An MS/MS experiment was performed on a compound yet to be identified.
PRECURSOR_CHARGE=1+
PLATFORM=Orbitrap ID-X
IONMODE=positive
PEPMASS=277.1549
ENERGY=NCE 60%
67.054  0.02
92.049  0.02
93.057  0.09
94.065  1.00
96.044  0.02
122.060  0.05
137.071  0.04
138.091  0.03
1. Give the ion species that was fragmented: [M+H]+
2. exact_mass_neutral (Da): 276.1474
3. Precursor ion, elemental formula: C15H21N2O3+
4. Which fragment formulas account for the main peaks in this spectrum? 137.071 C7H9N2O+; 122.060 C7H8NO+; 94.065 C6H8N+; 93.057 C6H7N+
5. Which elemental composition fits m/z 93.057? C6H7N+
6. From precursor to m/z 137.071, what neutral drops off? C8H12O2
7. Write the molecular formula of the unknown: C15H20N2O3
8. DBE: 7
9. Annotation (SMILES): Cc1cc(C(=O)N2CCC(CCC(=O)O)CC2)ccn1
